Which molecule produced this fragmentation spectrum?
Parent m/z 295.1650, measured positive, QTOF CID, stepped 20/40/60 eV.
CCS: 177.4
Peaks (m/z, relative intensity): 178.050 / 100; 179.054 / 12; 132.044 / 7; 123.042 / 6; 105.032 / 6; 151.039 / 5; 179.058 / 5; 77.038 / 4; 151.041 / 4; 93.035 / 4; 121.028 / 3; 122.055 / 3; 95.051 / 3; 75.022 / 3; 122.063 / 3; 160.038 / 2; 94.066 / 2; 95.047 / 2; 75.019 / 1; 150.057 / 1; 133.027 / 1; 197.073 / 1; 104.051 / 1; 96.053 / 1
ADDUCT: [M+NH4]+
FORMULA: C15H19NO4
SMILES: NC(=O)COc1cccc(C(=O)OC2CCCCC2)c1
